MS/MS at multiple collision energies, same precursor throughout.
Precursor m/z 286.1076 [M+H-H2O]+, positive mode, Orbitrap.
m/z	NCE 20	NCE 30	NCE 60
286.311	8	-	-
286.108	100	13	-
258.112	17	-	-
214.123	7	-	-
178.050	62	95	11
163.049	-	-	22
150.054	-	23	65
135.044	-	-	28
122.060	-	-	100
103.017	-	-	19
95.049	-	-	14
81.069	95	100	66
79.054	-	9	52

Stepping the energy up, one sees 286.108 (C16H16NO4+) lose its lead to 122.060 (C7H8NO+).
Question: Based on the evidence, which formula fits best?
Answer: C16H17NO5
Question: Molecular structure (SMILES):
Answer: O=C(O)C1CC=CCC1C(=O)Nc1ccc(C(=O)OC)cc1
